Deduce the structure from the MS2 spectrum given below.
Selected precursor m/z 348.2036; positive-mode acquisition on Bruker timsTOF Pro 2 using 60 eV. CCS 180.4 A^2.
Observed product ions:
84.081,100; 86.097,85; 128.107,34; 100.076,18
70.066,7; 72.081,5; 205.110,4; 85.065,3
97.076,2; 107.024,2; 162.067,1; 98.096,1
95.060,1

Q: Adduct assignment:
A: [M+H]+
Q: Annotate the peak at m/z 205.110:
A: C10H13N4O+
Q: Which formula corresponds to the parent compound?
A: C17H25N5O3
Q: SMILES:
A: Cc1nc(C#N)c(N2CCN(C(=O)CN3CCCOC(C)C3)CC2)o1
